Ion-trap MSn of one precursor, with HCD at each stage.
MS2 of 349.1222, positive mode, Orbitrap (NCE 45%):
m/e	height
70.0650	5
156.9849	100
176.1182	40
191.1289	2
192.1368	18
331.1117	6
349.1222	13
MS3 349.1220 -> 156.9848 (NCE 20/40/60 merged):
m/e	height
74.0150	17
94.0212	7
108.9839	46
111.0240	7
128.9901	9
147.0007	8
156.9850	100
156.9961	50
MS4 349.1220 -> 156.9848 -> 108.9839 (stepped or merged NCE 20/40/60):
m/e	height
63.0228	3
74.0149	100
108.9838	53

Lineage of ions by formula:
C17H19ClFN4O+ -(C10H16N4)-> C7H3ClFO+ -(CHFO)-> C6H2Cl+
{"adduct": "[M+H]+", "formula": "C17H18ClFN4O", "smiles": "Cc1cc(CNC(=O)c2ccc(F)cc2Cl)nc(N2CCCC2)n1"}
